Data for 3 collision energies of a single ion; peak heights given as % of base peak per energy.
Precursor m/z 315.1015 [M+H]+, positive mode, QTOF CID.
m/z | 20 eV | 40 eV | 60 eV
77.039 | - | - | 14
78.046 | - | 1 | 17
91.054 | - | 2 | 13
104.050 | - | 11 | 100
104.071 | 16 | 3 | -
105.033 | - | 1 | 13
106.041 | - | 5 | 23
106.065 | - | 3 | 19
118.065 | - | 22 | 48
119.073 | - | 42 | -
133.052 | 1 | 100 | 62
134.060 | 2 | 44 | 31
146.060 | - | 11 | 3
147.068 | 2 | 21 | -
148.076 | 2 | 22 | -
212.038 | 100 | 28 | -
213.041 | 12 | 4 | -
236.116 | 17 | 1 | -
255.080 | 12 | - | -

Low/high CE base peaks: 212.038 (C9H10NO3S+) / 104.050 (C7H6N+).
Formula: C13H18N2O5S
Name: methyl (2S)-2-[(2-methanesulfonamido-5-methylphenyl)formamido]propanoate
Smiles: C(=O)(NC(C)C(=O)OC)c1cc(C)ccc1NS(C)(=O)=O
